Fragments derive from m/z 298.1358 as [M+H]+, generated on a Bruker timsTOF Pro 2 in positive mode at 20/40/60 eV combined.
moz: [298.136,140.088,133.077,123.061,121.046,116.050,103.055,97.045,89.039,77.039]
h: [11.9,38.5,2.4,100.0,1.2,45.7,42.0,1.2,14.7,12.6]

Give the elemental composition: C17H16FN3O. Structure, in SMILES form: N#Cc1ccc(CNC(=O)NCCc2cccc(F)c2)cc1.
